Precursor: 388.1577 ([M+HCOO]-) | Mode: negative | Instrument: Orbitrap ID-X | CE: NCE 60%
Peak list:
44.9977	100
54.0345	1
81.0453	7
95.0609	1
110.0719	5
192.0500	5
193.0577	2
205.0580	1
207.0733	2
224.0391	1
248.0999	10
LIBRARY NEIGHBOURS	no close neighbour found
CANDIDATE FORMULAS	C14H30ClNO4S (+3.2 ppm), C20H22FNO3 (+3.3 ppm), C18H19F2N5 (-3.9 ppm), C12H27ClFN5OS (-4.1 ppm); 24 CHNOPSFCl formulas within 5 ppm
FORMULA	C18H19F2N5
RDBE	11
SMILES	Cc1cn[nH]c1CNC1CCc2nc(-c3ccc(F)cc3F)cn2C1
